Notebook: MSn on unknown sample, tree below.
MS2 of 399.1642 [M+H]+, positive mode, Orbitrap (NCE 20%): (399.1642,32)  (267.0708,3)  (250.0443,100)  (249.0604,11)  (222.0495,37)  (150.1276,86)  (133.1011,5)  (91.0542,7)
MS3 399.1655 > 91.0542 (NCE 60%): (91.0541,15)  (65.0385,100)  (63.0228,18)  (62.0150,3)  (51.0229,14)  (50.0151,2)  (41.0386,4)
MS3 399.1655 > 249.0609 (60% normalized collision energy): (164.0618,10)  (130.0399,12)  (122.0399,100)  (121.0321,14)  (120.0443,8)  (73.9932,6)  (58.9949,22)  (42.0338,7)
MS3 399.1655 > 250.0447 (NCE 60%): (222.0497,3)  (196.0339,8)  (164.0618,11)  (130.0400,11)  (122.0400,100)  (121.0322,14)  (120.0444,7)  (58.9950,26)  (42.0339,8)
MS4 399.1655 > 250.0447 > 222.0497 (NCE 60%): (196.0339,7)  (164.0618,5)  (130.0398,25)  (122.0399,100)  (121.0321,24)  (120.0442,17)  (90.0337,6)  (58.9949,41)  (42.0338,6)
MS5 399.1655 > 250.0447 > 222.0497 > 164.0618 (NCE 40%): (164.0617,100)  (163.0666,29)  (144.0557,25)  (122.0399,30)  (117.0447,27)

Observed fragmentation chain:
C21H24FN4OS+ -(C14H17FN4OS)-> C7H7+
C21H24FN4OS+ -(C10H14O)-> C11H10FN4S+
C21H24FN4OS+ -(C10H15N)-> C11H9FN3OS+ -(CO)-> C10H9FN3S+ -(C2H2S)-> C8H7FN3+
Formula: C21H23FN4OS. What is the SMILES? CC(CCc1ccccc1)NC(=O)C(C)Sc1n[nH]c(-c2ccccc2F)n1.
